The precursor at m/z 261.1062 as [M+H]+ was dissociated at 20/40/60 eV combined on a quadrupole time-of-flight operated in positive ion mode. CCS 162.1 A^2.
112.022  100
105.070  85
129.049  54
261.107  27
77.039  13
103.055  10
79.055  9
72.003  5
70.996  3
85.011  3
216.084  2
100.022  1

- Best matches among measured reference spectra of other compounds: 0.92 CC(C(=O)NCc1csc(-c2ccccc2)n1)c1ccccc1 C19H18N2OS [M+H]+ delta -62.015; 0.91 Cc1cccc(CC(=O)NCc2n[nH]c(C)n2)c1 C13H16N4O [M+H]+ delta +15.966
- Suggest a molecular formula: C14H16N2OS
- Ion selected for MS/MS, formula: C14H17N2OS+
- Which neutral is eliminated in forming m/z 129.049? C9H8O
- SMILES: Cc1ccc(CC(=O)NCc2nc(C)cs2)cc1
- Can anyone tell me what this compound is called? N-[(4-methyl-1,3-thiazol-2-yl)methyl]-2-(4-methylphenyl)acetamide
